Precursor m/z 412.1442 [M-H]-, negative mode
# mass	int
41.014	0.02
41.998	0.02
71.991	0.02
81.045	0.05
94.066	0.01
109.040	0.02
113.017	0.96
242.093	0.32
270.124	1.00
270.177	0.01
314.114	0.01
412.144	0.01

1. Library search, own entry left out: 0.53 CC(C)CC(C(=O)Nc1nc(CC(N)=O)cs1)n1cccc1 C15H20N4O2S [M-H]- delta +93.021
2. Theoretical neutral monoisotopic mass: 413.1522
3. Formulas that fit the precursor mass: C12H24F5N5O3S (-1.3 ppm), C20H23N5O3S (-1.7 ppm), C14H22F3N5O6 (-1.8 ppm), C21H24N3O4P (+2.5 ppm), C20H26ClF2N3S (+2.6 ppm); 69 CHNOPSFCl formulas within 5 ppm
4. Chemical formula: C20H23N5O3S
5. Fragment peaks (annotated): 270.124 C15H16N3O2-; 242.093 C13H12N3O2-; 113.017 C4H5N2S-; 81.045 C4H5N2-
6. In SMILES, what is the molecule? Cc1csc(NC(=O)CN2CCC3(CC2)NC(=O)N(Cc2ccccc2)C3=O)n1
7. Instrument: Orbitrap ID-X
8. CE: NCE 45%
